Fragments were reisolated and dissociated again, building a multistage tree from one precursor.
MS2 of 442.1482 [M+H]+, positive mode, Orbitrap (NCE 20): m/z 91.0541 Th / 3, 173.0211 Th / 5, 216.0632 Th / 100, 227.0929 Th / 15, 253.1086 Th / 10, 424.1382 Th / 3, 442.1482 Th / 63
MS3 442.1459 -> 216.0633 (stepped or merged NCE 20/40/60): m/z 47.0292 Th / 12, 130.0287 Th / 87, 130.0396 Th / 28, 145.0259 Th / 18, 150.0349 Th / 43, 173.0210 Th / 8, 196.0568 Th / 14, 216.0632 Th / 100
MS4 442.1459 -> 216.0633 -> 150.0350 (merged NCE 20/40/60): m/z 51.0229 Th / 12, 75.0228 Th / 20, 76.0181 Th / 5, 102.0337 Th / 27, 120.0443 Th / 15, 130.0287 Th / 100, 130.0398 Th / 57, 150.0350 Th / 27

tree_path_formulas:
C22H19F3N5O2+ -(C12H10N4O)-> C10H9F3NO+ -(C2H4F2)-> C8H5FNO+
Question: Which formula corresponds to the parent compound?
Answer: C22H18F3N5O2
Question: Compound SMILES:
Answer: O=C(NCCn1ncc2c(=O)n(Cc3ccccc3)cnc21)c1ccccc1C(F)(F)F
